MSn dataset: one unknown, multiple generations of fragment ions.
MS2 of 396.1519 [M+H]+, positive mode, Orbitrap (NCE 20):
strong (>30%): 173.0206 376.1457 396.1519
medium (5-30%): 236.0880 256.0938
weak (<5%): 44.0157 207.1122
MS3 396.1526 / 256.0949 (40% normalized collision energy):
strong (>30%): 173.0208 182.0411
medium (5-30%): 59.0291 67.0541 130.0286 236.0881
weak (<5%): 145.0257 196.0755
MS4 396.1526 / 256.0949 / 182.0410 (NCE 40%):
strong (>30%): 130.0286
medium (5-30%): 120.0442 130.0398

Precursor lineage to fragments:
C19H21F3N3O3+, minus C6H8N2O2 gives C13H13F3NO+, minus C4H7F gives C9H6F2NO+
Formula: C19H20F3N3O3
Smiles: O=C(c1ccccc1C(F)(F)F)N1CCC(N2CC(=O)N(C3CC3)C2=O)CC1
